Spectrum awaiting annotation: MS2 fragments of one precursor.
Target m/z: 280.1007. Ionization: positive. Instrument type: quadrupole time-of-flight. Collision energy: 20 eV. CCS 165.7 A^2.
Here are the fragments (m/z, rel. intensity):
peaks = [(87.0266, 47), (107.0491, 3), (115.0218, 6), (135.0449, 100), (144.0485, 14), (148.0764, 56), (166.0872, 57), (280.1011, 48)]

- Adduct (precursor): [M+H]+
- Neutral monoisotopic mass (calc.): 279.0929
- PRECURSOR_FORMULA: C14H18NO3S+
- Give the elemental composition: C14H17NO3S
- Sum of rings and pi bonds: 7
- Predicted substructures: carboxylic acid, amide, thioether, benzene ring
- Structural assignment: C1(C(=O)N(C)Cc2ccc(C(=O)O)cc2)CCSC1
